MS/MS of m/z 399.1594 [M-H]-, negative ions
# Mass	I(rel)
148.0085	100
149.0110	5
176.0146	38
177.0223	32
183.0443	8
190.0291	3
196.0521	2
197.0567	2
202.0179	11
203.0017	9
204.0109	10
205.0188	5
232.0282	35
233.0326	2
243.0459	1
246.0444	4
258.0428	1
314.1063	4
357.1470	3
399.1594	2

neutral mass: 400.1666
candidate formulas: C21H25ClN4O2 (+0.2 ppm), C21H33ClOS2 (+1.4 ppm), C18H25FN2O7 (+5.2 ppm), C18H35Cl2O3P (-8.5 ppm); 121 CHNOPSFCl formulas within 10 ppm
formula: C21H25ClN4O2
smiles: CC(=O)N1CCN(C(=O)c2c[nH]nc2-c2cccc(Cl)c2)CC12CCCCC2
name: 1-{4-[3-(3-chlorophenyl)-1H-pyrazole-4-carbonyl]-1,4-diazaspiro[5.5]undecan-1-yl}ethan-1-one
instrument: Bruker timsTOF Pro 2
collision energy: 60 eV
ccs: 207.6
